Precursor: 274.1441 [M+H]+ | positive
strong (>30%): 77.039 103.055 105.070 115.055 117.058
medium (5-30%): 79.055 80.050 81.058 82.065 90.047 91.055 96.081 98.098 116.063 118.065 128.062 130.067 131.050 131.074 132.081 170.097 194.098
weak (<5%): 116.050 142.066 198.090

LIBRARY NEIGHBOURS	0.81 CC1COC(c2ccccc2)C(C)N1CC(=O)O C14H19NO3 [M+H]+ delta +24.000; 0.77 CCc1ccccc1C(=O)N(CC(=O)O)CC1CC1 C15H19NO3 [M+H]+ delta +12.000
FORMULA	C16H19NO3
DIAGNOSTIC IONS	91.055 = benzyl/tropylium; 77.039 = phenyl
GROUPS	carboxylic acid; amide; benzene ring; pyrrolidine
SMILES	CC1CN(C(=O)C2Cc3ccccc32)CC1(C)C(=O)O
INSTRUMENT	Bruker timsTOF Pro 2
COLLISION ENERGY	60 eV
